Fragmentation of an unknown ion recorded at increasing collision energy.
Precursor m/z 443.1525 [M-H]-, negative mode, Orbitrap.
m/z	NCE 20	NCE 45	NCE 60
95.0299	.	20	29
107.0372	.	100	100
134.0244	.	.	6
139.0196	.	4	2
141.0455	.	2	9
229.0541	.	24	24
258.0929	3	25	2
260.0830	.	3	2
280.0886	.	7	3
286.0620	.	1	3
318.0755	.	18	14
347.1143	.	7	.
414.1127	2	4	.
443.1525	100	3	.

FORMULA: C25H21FN4O3
SMILES: CCOc1ccc(NC(=O)c2cnn(-c3ccccc3)c2NC(=O)c2ccccc2F)cc1
NAME: N-(4-ethoxyphenyl)-5-[(2-fluorobenzoyl)amino]-1-phenyl-1H-pyrazole-4-carboxamide
